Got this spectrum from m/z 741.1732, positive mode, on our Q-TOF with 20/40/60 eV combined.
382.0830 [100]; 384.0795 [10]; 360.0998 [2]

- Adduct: [2M+Na]+
- neutral_monoisotopic_mass: 359.0924
- Which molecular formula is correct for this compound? C19H18ClNO4
